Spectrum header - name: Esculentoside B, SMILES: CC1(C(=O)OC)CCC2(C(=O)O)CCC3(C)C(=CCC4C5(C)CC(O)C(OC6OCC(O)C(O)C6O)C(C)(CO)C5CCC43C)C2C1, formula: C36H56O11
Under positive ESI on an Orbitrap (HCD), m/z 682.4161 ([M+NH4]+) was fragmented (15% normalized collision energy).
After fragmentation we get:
(187.1483,0.08) C14H19+
(292.1910,0.09)
(451.3214,0.13) C30H43O3+
(479.3150,0.20) C31H43O4+
(497.3251,0.32) C31H45O5+
(515.3359,1.00) C31H47O6+
(533.3486,0.09) C31H49O7+
